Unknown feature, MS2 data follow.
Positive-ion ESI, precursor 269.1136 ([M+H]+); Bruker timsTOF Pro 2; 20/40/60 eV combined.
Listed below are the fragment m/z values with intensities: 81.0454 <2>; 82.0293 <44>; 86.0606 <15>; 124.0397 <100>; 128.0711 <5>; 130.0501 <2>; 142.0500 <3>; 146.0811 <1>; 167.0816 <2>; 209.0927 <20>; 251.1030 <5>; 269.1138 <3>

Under [M+H]+, neutral M equals 269.1136 - 1.0073 = 268.1063 Da.
The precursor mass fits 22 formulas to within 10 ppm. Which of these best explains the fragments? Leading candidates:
C12H16N2O5 +1.5 ppm, 99%
C10H13FN6O2 -7.8 ppm, 84%
C11H17N4O2P -9.7 ppm, 84%
Fragment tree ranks C12H16N2O5 first (+1.5 ppm, RDBE 6).
Working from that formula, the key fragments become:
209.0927 C10H13N2O3+, loss of acetic acid (C2H4O2)
128.0711 C6H10NO2+, loss of C6H7NO3
124.0397 C6H6NO2+, loss of C6H11NO3
86.0606 C4H8NO+, loss of C8H9NO4
82.0293 C4H4NO+, loss of C8H13NO4
Identified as N1(C(=O)c2c(C)noc2C)CCOCC1CC(=O)O (molecular formula C12H16N2O5).
